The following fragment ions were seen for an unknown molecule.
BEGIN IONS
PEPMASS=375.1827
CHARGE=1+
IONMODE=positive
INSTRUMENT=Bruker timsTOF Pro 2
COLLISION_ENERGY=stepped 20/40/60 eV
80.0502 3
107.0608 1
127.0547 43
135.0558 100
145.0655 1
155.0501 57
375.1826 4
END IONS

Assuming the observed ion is [M+H]+, M is 375.1827 - 1.0073 = 374.1754 Da.
Formula: C22H22N4O2, +3.1 ppm, RDBE 14 (one of 80 candidates at 10 ppm).
Consistent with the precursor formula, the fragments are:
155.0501 C11H7O+, loss of C11H16N4O
135.0558 C7H7N2O+, loss of C15H16N2O
127.0547 C10H7+, loss of C12H16N4O2
80.0502 C5H6N+, loss of C17H17N3O2
Fragment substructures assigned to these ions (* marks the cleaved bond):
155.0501 *C(=O)c1cccc2ccccc12
135.0558 *C(=O)c1cnn2c1CCC2
127.0547 *c1cccc2ccccc12
Answer: C22H22N4O2, O=C(c1cnn2c1CCC2)N1CCN(C(=O)c2cccc3ccccc23)CC1
